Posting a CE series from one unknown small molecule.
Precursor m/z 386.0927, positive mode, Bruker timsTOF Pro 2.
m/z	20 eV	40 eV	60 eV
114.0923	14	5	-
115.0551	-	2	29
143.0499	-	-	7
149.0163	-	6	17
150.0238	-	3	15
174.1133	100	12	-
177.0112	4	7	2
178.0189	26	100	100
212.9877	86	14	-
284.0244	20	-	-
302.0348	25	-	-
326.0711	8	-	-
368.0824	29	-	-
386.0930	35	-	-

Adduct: [M+H]+
Fragments: 368.0824 C18H20Cl2NO3+; 302.0348 C13H14Cl2NO3+; 284.0244 C13H12Cl2NO2+; 212.9877 C10H7Cl2O+; 174.1133 C8H16NO3+; 150.0238 C9H7Cl+; 149.0163 C9H6Cl+; 115.0551 C9H7+
Formula: C18H21Cl2NO4
Smiles: O=C(O)CCN(C(=O)C1CC1c1ccc(Cl)cc1Cl)C1CCOCC1
